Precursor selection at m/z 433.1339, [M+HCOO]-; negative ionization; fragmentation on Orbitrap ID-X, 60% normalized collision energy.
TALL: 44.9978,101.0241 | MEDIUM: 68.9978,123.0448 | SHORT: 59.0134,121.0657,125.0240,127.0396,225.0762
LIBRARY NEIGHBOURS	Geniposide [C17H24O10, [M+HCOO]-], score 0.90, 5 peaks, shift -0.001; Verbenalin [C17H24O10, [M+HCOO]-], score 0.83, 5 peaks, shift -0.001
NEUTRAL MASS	388.1369
CANDIDATE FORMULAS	C20H22FN2O3P (+1.3 ppm), C12H23F6N2O3P (+1.7 ppm), C15H23F3O8 (+3.1 ppm), C17H24O10 (-3.2 ppm), C19H26F2O2S2 (+3.8 ppm); 67 CHNOPSFCl formulas within 5 ppm
FORMULA	C17H24O10
FRAGMENTS	101.0241 C4H5O3-, 68.9978 C3HO2-, 44.9978 CHO2-
CLASS	Terpene glycosides
NP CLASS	Terpenoids > Monoterpenoids
SMILES	COC(=O)C1=COC(OC2OC(CO)C(O)C(O)C2O)C2C(C)C(=O)CC12
NAME	7-Ketologanin
REPORTED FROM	Lonicera caerulea, Lonicera tatarica
